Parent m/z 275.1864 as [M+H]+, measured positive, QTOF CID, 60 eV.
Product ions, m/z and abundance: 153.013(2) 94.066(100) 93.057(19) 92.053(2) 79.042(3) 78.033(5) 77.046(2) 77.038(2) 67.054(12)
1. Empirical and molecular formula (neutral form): C15H22N4O
2. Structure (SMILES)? c1cn(C)cc1CNC1CCCOC1c1nccn1C
